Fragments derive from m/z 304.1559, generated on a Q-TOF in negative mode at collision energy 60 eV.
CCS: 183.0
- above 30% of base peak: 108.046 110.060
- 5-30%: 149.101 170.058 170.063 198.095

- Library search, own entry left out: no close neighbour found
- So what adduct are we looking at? [M-H]-
- Which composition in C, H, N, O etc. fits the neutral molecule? C17H23NO4
- Count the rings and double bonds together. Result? 7
- SMILES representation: CC(C)OCc1ccc(C(=O)N2CCCCC2C(=O)O)cc1
